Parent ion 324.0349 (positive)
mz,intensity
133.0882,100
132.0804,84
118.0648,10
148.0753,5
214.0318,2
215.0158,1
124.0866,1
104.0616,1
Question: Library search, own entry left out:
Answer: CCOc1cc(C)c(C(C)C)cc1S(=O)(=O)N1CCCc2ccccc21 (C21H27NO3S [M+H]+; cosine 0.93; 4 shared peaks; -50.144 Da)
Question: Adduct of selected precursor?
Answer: [M+H]+
Question: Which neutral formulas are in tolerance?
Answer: C7H8ClF2N9S (-1.2 ppm), C19H11Cl2N (+2.4 ppm), C17H10ClN3S (-2.4 ppm), C14H13NO4S2 (-3.0 ppm), C10H6F5N5S (+3.8 ppm); 41 CHNOPSFCl formulas within 5 ppm
Question: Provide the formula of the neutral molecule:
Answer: C14H13NO4S2
Question: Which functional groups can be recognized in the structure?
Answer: carboxylic acid, aniline nitrogen, sulfonamide, benzene ring, thiophene
Question: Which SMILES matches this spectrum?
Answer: O=C(O)c1sccc1S(=O)(=O)N1CCCc2ccccc21
Question: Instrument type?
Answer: Orbitrap ID-X
Question: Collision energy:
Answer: 60% (normalized)
